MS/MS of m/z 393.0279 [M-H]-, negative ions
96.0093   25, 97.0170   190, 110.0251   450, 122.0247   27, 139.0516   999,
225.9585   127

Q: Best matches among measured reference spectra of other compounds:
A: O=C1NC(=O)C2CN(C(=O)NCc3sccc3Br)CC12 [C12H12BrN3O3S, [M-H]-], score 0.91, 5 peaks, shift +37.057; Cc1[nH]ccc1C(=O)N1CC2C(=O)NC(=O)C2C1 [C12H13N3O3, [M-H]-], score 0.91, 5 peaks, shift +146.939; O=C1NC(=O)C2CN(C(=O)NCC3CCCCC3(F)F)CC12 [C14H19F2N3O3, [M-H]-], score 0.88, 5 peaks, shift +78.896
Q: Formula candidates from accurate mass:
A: C11H21ClFN2O4PS2 (-0.3 ppm), C15H12Cl2N6O3 (+1.0 ppm), C16H6F4N4O4 (+6.7 ppm), C10H7F4N8O3P (+9.4 ppm); 240 CHNOPSFCl formulas within 10 ppm
Q: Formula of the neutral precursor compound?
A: C15H12Cl2N6O3
Q: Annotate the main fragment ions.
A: 139.0516 C6H7N2O2-; 110.0251 C5H4NO2-
Q: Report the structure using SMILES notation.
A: N1C(=O)C2CN(C(=O)Nc3cnn(-c4ncc(Cl)cc4Cl)c3)CC2C1=O
Q: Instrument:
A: Bruker timsTOF Pro 2
Q: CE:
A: 40 eV
Q: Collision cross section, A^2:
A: 196.3
